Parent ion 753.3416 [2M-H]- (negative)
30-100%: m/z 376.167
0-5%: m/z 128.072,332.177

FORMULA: C22H23N3O3
GROUPS: carboxylic acid, amide, benzene ring, pyrrolidine, imidazole
SMILES: CC1(C(=O)O)CCN(C(=O)CCc2nc3ccccc3n2-c2ccccc2)C1
INSTRUMENT: Bruker timsTOF Pro 2
COLLISION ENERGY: 40 eV
CCS: 266.9
